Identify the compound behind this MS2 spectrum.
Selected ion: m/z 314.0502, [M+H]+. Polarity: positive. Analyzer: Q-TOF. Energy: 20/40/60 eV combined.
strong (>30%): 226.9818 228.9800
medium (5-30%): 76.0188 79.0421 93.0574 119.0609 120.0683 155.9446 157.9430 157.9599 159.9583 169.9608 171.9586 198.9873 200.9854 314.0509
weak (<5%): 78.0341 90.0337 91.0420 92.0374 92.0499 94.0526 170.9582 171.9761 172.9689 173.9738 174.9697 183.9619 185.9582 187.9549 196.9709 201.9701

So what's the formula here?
C12H16BrN3O2
Structure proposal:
C1CN(C(=O)c2cc(Br)cnc2N(C)C)CCO1
